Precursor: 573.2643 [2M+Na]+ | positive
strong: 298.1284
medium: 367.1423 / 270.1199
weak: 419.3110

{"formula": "C13H17N5O2", "fragments": "298.1284 C13H17N5NaO2+", "instrument": "Bruker timsTOF Pro 2", "collision_energy": "40 eV", "ccs": "262.8"}
